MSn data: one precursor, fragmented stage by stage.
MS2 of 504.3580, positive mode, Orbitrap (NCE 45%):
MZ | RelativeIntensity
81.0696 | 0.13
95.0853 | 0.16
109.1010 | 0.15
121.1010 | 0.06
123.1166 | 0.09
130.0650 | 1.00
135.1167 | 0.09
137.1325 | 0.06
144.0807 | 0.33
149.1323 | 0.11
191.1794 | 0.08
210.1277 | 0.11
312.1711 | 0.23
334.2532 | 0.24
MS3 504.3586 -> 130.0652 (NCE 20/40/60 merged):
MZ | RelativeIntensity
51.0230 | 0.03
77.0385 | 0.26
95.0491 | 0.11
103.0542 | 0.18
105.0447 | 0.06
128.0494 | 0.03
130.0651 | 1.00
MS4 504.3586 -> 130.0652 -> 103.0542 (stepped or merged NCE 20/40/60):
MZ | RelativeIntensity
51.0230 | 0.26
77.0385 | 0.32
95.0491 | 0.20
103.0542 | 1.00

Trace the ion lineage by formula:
C32H46N3O2+ -(C23H38N2O2)-> C9H8N+ -(CHN)-> C8H7+
adduct	[M+H]+
formula	C32H45N3O2
class	Pyrroloindoles
smiles	CC(C)CC1NC(=O)C2CC34CC5C6(C)CCCC(C)(C)C6CCC5(C)N(c5ccccc53)C4N2C1=O
